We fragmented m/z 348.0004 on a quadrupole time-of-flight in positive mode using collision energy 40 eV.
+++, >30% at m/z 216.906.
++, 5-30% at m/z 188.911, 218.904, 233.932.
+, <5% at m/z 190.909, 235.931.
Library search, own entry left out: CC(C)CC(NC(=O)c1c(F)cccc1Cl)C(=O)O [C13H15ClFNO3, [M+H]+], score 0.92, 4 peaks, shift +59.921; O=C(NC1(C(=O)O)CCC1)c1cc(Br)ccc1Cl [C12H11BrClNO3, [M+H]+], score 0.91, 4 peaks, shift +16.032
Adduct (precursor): [M+H]+
Computed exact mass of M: 346.9924
Formula: C13H15BrClNO3
Output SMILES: CCOC(=O)CC(C)NC(=O)c1cccc(Br)c1Cl
